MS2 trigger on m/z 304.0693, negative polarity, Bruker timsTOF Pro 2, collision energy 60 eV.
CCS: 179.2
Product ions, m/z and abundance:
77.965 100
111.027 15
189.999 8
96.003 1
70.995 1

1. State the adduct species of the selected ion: [M-H]-
2. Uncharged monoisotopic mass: 305.0756
3. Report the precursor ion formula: C12H18NO4S2-
4. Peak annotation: 189.999 C6H8NO2S2-, 111.027 C6H7S-, 77.965 NO2S-
5. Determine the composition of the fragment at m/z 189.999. C6H8NO2S2-
6. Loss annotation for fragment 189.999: C6H10O2
7. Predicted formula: C12H19NO4S2
8. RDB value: 4
9. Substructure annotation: carboxylic acid, sulfonamide, thiophene
10. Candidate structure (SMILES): Cc1cc(S(=O)(=O)NCC(C(=O)O)C(C)C)sc1C
